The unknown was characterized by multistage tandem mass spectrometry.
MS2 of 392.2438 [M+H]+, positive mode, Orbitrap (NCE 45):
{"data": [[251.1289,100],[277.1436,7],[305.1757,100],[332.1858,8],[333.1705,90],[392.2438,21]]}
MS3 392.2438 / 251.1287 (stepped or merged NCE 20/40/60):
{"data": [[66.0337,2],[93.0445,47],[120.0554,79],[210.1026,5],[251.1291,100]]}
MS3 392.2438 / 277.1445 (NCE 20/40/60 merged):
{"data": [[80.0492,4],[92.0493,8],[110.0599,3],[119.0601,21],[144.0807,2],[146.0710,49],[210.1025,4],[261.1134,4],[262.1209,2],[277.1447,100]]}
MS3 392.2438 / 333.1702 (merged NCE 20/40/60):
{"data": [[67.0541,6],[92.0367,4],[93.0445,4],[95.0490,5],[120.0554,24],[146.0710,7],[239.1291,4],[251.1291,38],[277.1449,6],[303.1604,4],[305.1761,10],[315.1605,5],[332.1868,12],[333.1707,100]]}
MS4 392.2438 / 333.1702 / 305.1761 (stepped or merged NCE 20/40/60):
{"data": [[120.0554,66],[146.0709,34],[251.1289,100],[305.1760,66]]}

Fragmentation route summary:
C23H30N5O+, minus C8H15NO gives C15H15N4+
C23H30N5O+, minus C6H13NO gives C17H17N4+
C23H30N5O+, minus C3H9N gives C20H21N4O+, minus CO gives C19H21N4+
{"formula": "C23H29N5O", "smiles": "Cc1ccc(-c2cc3c(N4CCC(C(=O)NC(C)C)CC4)nccn3n2)c(C)c1", "name": "1-[2-(2,4-DIMETHYLPHENYL)PYRAZOLO[1,5-A]PYRAZIN-4-YL]-N-(PROPAN-2-YL)PIPERIDINE-4-CARBOXAMIDE"}
